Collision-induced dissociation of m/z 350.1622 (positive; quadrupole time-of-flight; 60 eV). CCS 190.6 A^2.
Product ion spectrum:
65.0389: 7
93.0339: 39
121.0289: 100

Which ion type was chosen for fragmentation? [M+H]+. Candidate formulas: C17H24N3O3P (-1.7 ppm), C19H19N5O2 (+3.0 ppm), C11H20F5N5O2 (+3.5 ppm), C10H22F3N5O5 (-6.8 ppm), C24H19N3 (-8.5 ppm); 53 CHNOPSFCl formulas within 10 ppm. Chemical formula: C19H19N5O2. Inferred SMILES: Cc1ccc(-n2nccc2NC(=O)c2ccc(OCC3CC3)cc2)nn1.
